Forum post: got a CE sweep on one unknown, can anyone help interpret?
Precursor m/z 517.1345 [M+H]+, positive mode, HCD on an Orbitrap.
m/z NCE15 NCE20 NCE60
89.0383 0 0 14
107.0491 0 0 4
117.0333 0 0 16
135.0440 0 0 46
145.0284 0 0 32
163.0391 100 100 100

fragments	163.0391 C9H7O3+, 145.0284 C9H5O2+, 135.0440 C8H7O2+, 117.0333 C8H5O+, 89.0383 C7H5+
formula	C25H24O12
np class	Shikimates and Phenylpropanoids; Phenylpropanoids (C6-C3); Cinnamic acids and derivatives
smiles	O=C(C=Cc1ccc(O)c(O)c1)OC1CC(OC(=O)C=Cc2ccc(O)c(O)c2)(C(=O)O)CC(O)C1O
name	Cynarin
reported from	Echinacea angustifolia, Cynara cardunculus and 8 more
